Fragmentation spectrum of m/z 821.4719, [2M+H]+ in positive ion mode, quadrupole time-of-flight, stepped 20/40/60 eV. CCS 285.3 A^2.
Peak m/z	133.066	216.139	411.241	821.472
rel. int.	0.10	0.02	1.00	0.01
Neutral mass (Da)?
410.2318
Chemical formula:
C23H30N4O3
Precursor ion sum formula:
C46H61N8O6+
Notes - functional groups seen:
amide, alcohol, benzene ring, piperidine
Report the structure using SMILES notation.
Cc1cccc(C(=O)N2CCCC(n3ncc(N4CCC(O)CC4)cc3=O)C2)c1C
